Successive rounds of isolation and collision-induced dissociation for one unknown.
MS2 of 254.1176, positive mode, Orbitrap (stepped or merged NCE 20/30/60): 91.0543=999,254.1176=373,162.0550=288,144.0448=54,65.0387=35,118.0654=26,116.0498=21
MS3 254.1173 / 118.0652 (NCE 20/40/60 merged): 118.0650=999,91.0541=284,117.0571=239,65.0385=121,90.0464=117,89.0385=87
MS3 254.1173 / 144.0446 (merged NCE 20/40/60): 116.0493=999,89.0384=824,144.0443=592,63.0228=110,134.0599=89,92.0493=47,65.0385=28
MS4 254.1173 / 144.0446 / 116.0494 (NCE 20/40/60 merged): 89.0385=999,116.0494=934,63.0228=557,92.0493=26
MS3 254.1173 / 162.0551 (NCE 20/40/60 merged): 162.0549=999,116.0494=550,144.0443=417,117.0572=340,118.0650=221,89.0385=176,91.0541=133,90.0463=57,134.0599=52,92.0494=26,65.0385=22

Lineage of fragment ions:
C16H16NO2+, minus C8H8O2 gives C8H8N+
C16H16NO2+, minus C7H10O gives C9H6NO+, minus CO gives C8H6N+
C16H16NO2+, minus C7H8 gives C9H8NO2+
ADDUCT: [M+H]+
FORMULA: C16H15NO2
SMILES: c1(CN2Cc3cccc(C(=O)O)c3C2)ccccc1
NAME: 2-Benzylisoindoline-4-carboxylic acid
